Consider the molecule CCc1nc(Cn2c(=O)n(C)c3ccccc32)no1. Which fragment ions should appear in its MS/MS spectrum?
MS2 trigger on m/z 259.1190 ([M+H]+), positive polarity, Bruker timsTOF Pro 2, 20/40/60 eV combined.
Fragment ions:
259.1204/4.2% = C13H15N4O2+
203.0935/19.2% = C10H11N4O+
176.0828/4.0%
161.0720/100.0% = C9H9N2O+
148.0641/3.3% = C8H8N2O+
133.0769/35.6% = C8H9N2+
118.0544/6.9% = C7H6N2+
92.0504/18.7%
